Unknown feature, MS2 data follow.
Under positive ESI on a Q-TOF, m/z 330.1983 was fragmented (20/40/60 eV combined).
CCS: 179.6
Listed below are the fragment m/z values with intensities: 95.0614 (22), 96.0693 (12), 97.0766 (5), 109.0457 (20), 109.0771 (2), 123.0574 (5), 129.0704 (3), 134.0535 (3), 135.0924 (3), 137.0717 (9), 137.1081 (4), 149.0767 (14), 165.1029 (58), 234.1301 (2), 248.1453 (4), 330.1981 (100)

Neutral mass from [M+H]+: 330.1983 - 1.0073 = 329.1910 Da.
Of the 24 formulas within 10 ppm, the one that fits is C19H24FN3O (+2.1 ppm, RDBE 9).
Peak-by-peak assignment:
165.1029 C9H13N2O+, loss of C10H12FN
149.0767 C10H10F+, loss of C9H15N3O
137.0717 C7H9N2O+, loss of C12H16FN
109.0457 C7H6F+, loss of C12H19N3O; fluorobenzyl
96.0693 C5H8N2+, loss of C14H17FNO
Pretty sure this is Cn1ccnc1C1OCCCC1NC1CC(c2ccc(F)cc2)C1 - formula checks out as C19H24FN3O.
